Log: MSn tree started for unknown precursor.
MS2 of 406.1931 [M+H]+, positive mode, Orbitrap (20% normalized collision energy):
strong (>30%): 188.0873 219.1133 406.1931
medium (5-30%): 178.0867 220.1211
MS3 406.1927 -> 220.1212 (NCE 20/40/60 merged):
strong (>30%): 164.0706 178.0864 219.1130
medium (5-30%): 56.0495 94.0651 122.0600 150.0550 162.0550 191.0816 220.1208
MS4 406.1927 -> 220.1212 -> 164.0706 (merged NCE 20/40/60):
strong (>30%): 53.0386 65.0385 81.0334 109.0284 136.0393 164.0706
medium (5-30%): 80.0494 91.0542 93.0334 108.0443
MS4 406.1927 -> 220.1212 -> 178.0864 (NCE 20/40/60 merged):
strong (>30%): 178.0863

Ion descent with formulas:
C24H25FN3O2+ -(C12H9FN)-> C12H16N2O2+ -(C3H6N)-> C9H10NO2+
C24H25FN3O2+ -(C12H9FN)-> C12H16N2O2+ -(C2H4N)-> C10H12NO2+
formula	C24H24FN3O2
smiles	Fc1ccc(-c2cncc(CN3CCN(c4cccc5c4OCCO5)CC3)c2)cc1
name	Adoprazine
